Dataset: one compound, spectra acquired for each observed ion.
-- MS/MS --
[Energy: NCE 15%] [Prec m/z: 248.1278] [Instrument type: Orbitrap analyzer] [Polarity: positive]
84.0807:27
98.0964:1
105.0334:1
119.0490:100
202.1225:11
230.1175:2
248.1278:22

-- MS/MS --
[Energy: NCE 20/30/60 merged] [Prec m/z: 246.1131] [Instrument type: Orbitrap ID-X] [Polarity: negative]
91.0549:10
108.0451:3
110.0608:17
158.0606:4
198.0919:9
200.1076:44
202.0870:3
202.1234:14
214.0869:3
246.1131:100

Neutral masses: 247.1205 from 248.1278 as [M+H]+; 247.1204 from 246.1131 as [M-H]-.
1. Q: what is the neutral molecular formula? C14H17NO3
2. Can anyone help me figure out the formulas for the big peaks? from the [M+H]+ precursor, 202.1225 C13H16NO+, 119.0490 C8H7O+, 84.0807 C5H10N+
3. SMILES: Cc1cccc(C(=O)N2CCCCC2C(=O)O)c1
4. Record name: 1-(3-METHYLBENZOYL)PIPERIDINE-2-CARBOXYLIC ACID
